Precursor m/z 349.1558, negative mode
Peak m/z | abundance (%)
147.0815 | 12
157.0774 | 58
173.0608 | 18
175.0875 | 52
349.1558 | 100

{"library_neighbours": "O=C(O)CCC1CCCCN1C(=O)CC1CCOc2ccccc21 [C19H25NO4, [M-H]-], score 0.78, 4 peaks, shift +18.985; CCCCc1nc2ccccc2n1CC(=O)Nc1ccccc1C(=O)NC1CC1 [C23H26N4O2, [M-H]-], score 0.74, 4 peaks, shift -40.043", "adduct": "[M-H]-", "formula": "C21H22N2O3", "precursor_ion": "C21H21N2O3-", "fragments": "175.0875 C10H11N2O-, 173.0608 C11H9O2-, 157.0774 C10H9N2-", "smiles": "c1ccc2c(c1)C(CC(=O)Nc1ccccc1N1CCCC1=O)CCO2", "instrument": "Bruker timsTOF Pro 2", "collision_energy": "20 eV", "ccs": "188.1"}
